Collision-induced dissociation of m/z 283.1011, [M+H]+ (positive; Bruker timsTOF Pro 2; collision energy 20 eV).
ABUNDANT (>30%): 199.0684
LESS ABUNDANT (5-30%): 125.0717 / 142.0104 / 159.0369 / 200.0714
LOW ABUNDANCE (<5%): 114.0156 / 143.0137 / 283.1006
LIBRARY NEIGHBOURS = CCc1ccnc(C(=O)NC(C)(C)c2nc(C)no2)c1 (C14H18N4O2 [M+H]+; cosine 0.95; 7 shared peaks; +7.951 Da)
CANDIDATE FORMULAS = C15H14N4S (-0.3 ppm), C12H12F2N4O2 (+3.5 ppm), C14H18O4S (+4.4 ppm); 32 CHNOPSFCl formulas within 10 ppm
FORMULA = C12H12F2N4O2
FRAGMENTS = 199.0684 C9H9F2N2O+, 159.0369 C6H5F2N2O+, 142.0104 C6H2F2NO+
GROUPS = amide; pyridine; aryl fluoride
SMILES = N(C(=O)c1ncc(F)cc1F)C(C)(C)c1nc(C)no1
